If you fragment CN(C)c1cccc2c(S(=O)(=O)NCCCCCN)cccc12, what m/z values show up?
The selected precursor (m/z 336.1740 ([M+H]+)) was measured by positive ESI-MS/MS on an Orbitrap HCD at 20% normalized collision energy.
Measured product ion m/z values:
BIG PEAKS | 336.1745 [C17H26N3O2S+] 170.0967 [C12H12N+]
MID-SIZE PEAKS | 86.0964 [C5H12N+] 234.0588 [C12H12NO2S+] 319.1480 [C17H23N2O2S+] 172.1122 [C12H14N+] 84.0808 [C5H10N+]
SMALL PEAKS | 171.1045 [C12H13N+]
